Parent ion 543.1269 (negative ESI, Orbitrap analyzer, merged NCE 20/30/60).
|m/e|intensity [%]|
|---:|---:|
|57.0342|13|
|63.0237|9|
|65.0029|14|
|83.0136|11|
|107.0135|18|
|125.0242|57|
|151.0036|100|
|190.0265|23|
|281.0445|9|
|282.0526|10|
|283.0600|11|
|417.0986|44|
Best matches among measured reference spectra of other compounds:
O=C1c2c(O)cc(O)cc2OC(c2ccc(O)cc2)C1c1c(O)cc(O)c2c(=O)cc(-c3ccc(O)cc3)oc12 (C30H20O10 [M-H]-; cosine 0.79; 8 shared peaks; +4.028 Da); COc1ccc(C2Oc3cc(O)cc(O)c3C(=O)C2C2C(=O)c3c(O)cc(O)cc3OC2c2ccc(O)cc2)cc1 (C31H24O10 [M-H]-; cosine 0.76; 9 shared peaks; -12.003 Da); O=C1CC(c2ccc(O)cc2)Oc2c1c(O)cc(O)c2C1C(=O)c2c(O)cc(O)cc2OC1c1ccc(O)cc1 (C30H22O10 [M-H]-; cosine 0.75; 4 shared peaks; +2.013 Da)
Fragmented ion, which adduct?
[M-H]-
How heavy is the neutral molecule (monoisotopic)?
544.1369
Best-fit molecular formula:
C30H24O10
Class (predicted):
Flavonoids / Biflavonoids and polyflavonoids
Please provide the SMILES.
Oc1cc(O)cc2c1C(=O)C(c1c(O)cc(O)c3c1OC(c1ccc(O)cc1)C(O)C3)C(c1ccc(O)cc1)O2
